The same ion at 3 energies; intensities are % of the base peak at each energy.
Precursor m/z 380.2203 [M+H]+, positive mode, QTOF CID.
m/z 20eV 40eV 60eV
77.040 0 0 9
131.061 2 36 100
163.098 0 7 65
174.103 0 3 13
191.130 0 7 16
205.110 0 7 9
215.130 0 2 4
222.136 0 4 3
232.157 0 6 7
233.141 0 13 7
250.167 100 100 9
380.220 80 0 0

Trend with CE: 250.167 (C12H20N5O+) dominant early, 131.061 (C8H7N2+) dominant late.
formula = C20H25N7O
smiles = CNC(=O)c1nc(C)c(C)c(N2CCC(NCc3cccc4cn[nH]c34)C2)n1
